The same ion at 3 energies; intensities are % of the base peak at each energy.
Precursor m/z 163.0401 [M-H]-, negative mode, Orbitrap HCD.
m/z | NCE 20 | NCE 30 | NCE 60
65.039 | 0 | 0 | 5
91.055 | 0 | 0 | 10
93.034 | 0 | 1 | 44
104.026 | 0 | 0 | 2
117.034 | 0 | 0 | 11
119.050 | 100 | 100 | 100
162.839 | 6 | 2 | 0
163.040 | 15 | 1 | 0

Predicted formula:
C9H8O3
Class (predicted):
Phenylpropanoids and polyketides > Cinnamic acids and derivatives > Hydroxycinnamic acids and derivatives
NPClassifier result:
Shikimates and Phenylpropanoids / Phenylpropanoids (C6-C3) / Cinnamic acids and derivatives
Assigned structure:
c1cc(O)ccc1C=CC(=O)O
Compound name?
p-coumaric acid
Name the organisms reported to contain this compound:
Olea europaea, Vitis vinifera, Malus pumila, among others
